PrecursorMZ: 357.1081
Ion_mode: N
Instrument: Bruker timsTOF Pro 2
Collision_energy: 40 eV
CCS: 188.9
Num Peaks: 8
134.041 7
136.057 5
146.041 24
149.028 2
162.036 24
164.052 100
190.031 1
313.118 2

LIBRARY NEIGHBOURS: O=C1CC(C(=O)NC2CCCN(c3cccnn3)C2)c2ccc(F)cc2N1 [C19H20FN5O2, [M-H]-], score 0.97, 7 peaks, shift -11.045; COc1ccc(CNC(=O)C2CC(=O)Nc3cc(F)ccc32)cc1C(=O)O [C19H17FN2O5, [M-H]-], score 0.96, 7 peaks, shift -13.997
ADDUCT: [M-H]-
FORMULA: C19H19FN2O2S
GROUPS: amide; lactam; benzene ring; thiophene; aryl fluoride
NAME: 7-fluoro-N-(3-methyl-4,5,6,7-tetrahydro-1-benzothiophen-2-yl)-2-oxo-1,2,3,4-tetrahydroquinoline-4-carboxamide
SMILES: Cc1c(NC(=O)C2CC(=O)Nc3cc(F)ccc32)sc2c1CCCC2
